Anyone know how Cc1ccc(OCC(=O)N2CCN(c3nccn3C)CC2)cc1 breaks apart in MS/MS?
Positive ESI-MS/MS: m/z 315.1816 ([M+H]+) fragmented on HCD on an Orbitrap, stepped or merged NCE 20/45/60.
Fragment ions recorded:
(315.1815, 1.00) [C17H23N4O2+]
(110.0709, 0.59) [C5H8N3+]
(167.1290, 0.20) [C8H15N4+]
(123.0788, 0.10) [C6H9N3+]
(124.0866, 0.09) [C6H10N3+]
(98.0709, 0.06) [C4H8N3+]
(82.0522, 0.06) [C4H6N2+]
(121.0645, 0.04) [C8H9O+]
